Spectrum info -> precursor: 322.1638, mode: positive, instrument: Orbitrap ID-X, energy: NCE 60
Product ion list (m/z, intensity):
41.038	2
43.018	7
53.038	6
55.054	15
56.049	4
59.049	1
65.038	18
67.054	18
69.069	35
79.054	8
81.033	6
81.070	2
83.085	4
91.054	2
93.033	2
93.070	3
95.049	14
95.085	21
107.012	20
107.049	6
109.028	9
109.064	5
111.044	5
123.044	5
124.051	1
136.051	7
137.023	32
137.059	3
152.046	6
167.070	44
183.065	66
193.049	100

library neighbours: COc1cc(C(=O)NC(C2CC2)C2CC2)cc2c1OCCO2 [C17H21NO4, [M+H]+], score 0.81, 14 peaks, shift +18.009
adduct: [M+H]+
candidate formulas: C11H24N5O4P (-0.2 ppm), C8H22F3N7OS (+2.1 ppm), C17H23NO5 (-3.4 ppm), C15H22F3NO3 (+4.2 ppm); 13 CHNOPSFCl formulas within 5 ppm
formula: C17H23NO5
precursor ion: C17H24NO5+
fragments: 193.049 C10H9O4+, 167.070 C9H11O3+, 137.023 C7H5O3+, 107.012 C6H3O2+, 95.085 C7H11+, 69.069 C5H9+, 67.054 C5H7+, 65.038 C5H5+
smiles: COc1cc(C(=O)NC2CCOC(C)(C)C2)cc2c1OCCO2
